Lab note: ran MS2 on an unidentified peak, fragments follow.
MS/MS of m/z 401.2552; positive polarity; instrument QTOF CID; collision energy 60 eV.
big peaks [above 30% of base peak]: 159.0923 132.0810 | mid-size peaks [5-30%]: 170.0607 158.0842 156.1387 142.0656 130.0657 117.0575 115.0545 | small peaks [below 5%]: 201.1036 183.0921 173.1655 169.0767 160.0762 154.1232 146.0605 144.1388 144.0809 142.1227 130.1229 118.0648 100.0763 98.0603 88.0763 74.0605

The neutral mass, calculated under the [M+H]+ assumption, is 401.2552 - 1.0073 = 400.2479 Da.
50 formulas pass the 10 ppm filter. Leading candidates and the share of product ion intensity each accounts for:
C15H32N10OS -0.5 ppm, 85%
C22H32N4O3 +1.2 ppm, 98%
C16H33N8O2P +3.8 ppm, 85%
C15H29FN10O2 +5.1 ppm, 85%
Most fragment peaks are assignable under C22H32N4O3, so it is kept (+1.2 ppm, RDBE 9).
Proposed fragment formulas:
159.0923 C10H11N2+, loss of C12H22N2O3; tryptophan immonium
156.1387 C9H18NO+, loss of C13H15N3O2
142.0656 C10H8N+, loss of C12H25N3O3
132.0810 C9H10N+, loss of C13H23N3O3
130.0657 C9H8N+, loss of C13H25N3O3; indolylmethyl (quinolinium)
Each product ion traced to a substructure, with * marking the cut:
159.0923 *NC(*)Cc1c[nH]c2ccccc12
156.1387 *CC1CN(CC(C)C)CCO1
142.0656 *C(*)Cc1c[nH]c2ccccc12
132.0810 *Cc1c[nH]c2ccccc12
So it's CC(=O)NC(Cc1c[nH]c2ccccc12)C(=O)NCC1CN(CC(C)C)CCO1, which fits C22H32N4O3.
